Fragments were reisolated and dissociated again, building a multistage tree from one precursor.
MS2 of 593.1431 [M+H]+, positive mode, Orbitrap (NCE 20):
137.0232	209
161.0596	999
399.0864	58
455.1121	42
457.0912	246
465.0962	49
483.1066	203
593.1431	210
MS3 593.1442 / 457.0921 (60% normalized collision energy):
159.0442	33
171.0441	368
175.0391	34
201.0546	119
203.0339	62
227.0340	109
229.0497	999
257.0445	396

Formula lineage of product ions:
C34H25O10+, minus C8H8O2 gives C26H17O8+
1. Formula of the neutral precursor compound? C34H24O10
2. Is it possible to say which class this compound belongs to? 2-arylbenzofuran flavonoids
3. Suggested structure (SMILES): CC12CC(c3ccc(O)cc3O1)C13OC1(c1ccc(O)cc1O)Oc1cc(-c4cc5ccc(O)cc5o4)cc(O)c1C3C2=O
4. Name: Mulberrofuran q
5. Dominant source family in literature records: Moraceae
